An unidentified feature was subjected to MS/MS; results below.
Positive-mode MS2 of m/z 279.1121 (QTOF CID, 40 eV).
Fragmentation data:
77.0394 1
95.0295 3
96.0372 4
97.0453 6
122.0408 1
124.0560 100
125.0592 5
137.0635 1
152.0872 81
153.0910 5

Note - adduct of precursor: [M+H]+. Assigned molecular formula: C12H14F4N2O. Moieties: amide; aniline nitrogen; benzene ring; trifluoromethyl; aryl fluoride. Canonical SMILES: CCN(CC(=O)NCC(F)(F)F)c1cccc(F)c1.
